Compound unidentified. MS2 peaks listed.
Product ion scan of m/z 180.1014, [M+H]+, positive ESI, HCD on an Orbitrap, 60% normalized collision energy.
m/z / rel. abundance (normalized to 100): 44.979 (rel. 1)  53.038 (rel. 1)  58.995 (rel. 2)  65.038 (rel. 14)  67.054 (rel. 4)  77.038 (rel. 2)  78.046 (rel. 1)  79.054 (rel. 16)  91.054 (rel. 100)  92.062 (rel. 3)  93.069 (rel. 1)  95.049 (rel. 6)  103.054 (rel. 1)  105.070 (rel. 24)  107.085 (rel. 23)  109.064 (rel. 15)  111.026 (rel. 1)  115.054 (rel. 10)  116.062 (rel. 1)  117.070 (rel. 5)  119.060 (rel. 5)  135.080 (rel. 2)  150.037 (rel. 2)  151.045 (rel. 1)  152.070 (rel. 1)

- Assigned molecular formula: C10H13NO2
- SMILES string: Cc1cc(C)cc(C(N)C(=O)O)c1
